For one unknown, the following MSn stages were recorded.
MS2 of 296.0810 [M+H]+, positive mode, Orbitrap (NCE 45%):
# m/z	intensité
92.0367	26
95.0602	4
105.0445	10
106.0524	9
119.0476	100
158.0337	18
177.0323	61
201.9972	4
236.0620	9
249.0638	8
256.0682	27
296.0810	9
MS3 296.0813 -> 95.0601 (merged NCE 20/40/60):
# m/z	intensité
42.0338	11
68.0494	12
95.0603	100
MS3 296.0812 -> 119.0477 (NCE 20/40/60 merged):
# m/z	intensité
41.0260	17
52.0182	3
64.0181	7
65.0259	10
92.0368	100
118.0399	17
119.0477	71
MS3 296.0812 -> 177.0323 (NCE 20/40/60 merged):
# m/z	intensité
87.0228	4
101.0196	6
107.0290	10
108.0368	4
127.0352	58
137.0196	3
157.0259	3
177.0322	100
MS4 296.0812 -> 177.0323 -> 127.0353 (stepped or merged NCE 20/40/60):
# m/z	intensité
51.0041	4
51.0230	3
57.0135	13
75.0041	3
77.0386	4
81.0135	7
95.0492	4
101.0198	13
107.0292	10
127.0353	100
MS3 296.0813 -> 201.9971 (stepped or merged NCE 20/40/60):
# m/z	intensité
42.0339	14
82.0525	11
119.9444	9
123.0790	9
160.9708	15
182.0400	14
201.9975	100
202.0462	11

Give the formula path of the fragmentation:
C14H10F4N3+ -(C9H3F4N)-> C5H7N2+
C14H10F4N3+ -(C8H5F4)-> C6H5N3+
C14H10F4N3+ -(C6H5N3)-> C8H5F4+ -(CF2)-> C7H5F2+
{"formula": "C14H9F4N3", "smiles": "N#Cc1ccc(NCc2cc(F)cc(C(F)(F)F)c2)cn1"}
